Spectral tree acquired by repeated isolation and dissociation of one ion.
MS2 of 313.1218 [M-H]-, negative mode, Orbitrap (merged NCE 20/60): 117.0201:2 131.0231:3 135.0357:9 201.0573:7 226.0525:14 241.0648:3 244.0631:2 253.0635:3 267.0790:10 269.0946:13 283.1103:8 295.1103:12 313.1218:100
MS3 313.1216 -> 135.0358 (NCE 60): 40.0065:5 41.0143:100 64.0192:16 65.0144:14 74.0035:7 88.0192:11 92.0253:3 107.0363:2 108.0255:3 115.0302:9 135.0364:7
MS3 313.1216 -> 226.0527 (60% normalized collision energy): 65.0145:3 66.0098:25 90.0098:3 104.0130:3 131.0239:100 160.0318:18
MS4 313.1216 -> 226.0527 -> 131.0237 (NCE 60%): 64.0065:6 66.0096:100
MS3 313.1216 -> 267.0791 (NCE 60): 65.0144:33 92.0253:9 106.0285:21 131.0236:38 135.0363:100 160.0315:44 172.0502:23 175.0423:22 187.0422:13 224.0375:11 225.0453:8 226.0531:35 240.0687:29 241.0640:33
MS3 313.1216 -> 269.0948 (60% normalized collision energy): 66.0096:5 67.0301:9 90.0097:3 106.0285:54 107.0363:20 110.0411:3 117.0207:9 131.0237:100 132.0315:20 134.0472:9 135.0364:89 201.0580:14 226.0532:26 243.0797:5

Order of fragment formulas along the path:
C15H14FN6O- -(C4H9NO)-> C11H5FN5- -(C6H4F)-> C5HN5-
C15H14FN6O- -(C2H6O)-> C13H8FN6-
C15H14FN6O- -(C2H4O)-> C13H10FN6-
FORMULA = C15H15FN6O
SMILES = Fc1ccc(Nc2nc(N3CCOCC3)c3[nH]cnc3n2)cc1
